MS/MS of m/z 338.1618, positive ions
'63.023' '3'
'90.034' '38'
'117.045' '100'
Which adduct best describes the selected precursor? [M+H]+
Which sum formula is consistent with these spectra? C18H19N5O2
Annotate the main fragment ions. 117.045 C7H5N2+; 90.034 C6H4N+
Assigned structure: C(#N)c1cnc(C(=O)N2CC3CCCC3(c3nnc(C)o3)C2)c(C)c1
Instrument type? Bruker timsTOF Pro 2
CE: 60 eV
Collision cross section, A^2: 181.1
